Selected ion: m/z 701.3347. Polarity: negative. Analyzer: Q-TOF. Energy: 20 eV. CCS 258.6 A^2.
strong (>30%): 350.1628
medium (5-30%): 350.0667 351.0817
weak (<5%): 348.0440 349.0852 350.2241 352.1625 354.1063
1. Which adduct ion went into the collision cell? [2M-H]-
2. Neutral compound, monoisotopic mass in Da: 351.1695
3. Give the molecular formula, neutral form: C19H21N5O2
4. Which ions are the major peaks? 350.1628 C19H20N5O2-
